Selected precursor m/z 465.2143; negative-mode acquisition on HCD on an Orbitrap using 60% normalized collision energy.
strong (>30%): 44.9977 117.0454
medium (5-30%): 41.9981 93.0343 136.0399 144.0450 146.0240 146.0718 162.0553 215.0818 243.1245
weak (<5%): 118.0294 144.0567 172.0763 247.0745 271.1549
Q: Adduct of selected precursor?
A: [M+HCOO]-
Q: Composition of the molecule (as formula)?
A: C24H28N4O3
Q: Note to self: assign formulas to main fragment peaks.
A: 215.0818 C12H11N2O2-, 162.0553 C9H8NO2-, 146.0718 C8H8N3-, 144.0450 C9H6NO-, 136.0399 C7H6NO2-, 117.0454 C7H5N2-, 93.0343 C6H5O-, 41.9981 CNO-
Q: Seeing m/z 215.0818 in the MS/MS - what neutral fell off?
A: C13H18N2O3
Q: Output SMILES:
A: CCOc1ccccc1C(=O)N1CCCC1C(=O)NCc1nc2ccccc2n1CC
